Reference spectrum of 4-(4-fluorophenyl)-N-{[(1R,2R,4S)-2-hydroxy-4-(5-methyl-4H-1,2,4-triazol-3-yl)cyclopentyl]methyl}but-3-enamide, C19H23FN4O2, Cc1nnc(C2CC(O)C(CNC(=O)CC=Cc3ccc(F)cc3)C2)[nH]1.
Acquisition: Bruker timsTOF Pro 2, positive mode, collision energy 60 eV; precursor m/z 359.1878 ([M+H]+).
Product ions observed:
{"mz": [162.103, 147.080, 135.062, 134.072, 115.055, 109.045, 133.045, 145.045, 77.039, 79.054, 96.056, 94.066, 84.056, 150.103, 121.076, 97.063], "rel": [100, 93, 86, 70, 63, 43, 30, 20, 15, 15, 14, 13, 13, 12, 12, 9]}
Collision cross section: 193.2
